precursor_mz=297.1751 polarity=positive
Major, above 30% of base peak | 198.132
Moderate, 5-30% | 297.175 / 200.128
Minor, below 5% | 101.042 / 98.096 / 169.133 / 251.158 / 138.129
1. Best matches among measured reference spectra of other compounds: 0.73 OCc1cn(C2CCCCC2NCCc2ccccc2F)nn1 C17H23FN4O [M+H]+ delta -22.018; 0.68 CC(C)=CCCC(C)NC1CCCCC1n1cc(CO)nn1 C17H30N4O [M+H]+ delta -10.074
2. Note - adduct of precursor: [M+H]+
3. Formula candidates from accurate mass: C14H24N4OS (+2.5 ppm), C13H26ClFN2O2 (+3.8 ppm), C16H25ClN2O (+7.7 ppm), C15H25N2O2P (+8.3 ppm); 18 CHNOPSFCl formulas within 10 ppm
4. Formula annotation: C14H24N4OS
5. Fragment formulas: 198.132 C11H20NS+
6. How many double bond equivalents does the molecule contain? 5
7. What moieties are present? alcohol, secondary amine, thioether
8. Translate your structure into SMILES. OCc1cn(C2CCCCC2NC2CCSCC2)nn1
9. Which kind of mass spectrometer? Bruker timsTOF Pro 2
10. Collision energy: 20 eV
11. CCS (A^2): 172.3
